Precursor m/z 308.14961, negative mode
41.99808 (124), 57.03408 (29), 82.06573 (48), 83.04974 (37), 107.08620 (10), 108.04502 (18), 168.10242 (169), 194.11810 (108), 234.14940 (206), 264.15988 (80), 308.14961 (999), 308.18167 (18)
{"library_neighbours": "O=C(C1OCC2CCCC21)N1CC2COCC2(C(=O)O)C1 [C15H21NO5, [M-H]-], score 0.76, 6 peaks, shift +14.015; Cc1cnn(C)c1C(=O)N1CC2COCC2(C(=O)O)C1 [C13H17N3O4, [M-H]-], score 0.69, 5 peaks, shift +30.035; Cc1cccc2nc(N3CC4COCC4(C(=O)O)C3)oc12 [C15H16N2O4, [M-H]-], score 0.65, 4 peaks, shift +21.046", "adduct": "[M-H]-", "neutral_mass": "309.1576", "formula": "C16H23NO5", "fragments": "234.14940 C14H20NO2-; 168.10242 C9H14NO2-; 41.99808 CNO-", "smiles": "O=C(O)C12COCC1CN(C(=O)C1(C3CC3)CCOCC1)C2", "instrument": "Orbitrap ID-X", "collision_energy": "merged NCE 20/45/60"}
